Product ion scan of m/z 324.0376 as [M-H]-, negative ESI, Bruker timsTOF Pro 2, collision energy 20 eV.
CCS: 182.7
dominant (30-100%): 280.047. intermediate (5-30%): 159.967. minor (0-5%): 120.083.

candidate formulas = C7H17Cl2N3O7 (+1.6 ppm), C7H12F5N5S2 (-1.7 ppm), C14H15NO4S2 (+1.9 ppm); 84 CHNOPSFCl formulas within 10 ppm
formula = C14H15NO4S2
neutral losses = CO2 (carbon dioxide) to 280.047
rdbe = 8
smiles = CCN(c1ccccc1)S(=O)(=O)c1cc(C)c(C(=O)O)s1
